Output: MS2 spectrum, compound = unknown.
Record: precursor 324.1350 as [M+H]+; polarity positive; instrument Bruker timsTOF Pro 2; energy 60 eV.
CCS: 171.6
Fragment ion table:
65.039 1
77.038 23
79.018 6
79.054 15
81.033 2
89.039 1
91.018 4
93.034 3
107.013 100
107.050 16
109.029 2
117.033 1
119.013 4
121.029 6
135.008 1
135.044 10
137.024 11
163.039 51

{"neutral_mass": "323.1270", "precursor_ion": "C18H18N3O3+", "fragments": "163.039 C9H7O3+, 107.013 C6H3O2+, 77.038 C6H5+", "formula": "C18H17N3O3", "smiles": "N#CCCN(Cc1ccccn1)C(=O)c1cccc2c1OCCO2"}
